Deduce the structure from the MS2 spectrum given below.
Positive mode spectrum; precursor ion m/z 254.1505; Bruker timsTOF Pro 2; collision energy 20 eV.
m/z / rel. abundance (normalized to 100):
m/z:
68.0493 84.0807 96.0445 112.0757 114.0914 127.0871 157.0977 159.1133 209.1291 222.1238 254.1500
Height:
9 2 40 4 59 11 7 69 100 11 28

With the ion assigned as [M+H]+, the free molecule has mass 254.1505 - 1.0073 = 253.1432.
My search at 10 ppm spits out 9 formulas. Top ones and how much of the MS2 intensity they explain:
C9H20FN3O4 -2.2 ppm, 77%
C12H19N3O3 +2.3 ppm, 100%
C10H24NO4P -4.2 ppm, 55%
C7H20ClN7O +5.7 ppm, 77%
C10H16FN7 -7.5 ppm, 37%
C12H19N3O3 explains the most fragment signal, so it is taken as the formula (+2.3 ppm, 5 rings plus double bonds).
Top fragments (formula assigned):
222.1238 C11H16N3O2+, loss of methanol (CH4O)
209.1291 C11H17N2O2+, loss of formamide (or NH3 + CO) (CH3NO)
159.1133 C7H15N2O2+, loss of C5H5NO
127.0871 C6H11N2O+, loss of C6H9NO2
114.0914 C6H12NO+, loss of C6H8N2O2
96.0445 C5H6NO+, loss of C7H14N2O2
68.0493 C4H6N+, loss of C8H14N2O3
We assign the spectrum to 2-(methoxymethyl)-1-[(3-methyl-1,2-oxazol-4-yl)methyl]pyrrolidine-2-carboxamide, formula C12H19N3O3, SMILES COCC1(C(N)=O)CCCN1Cc1conc1C.
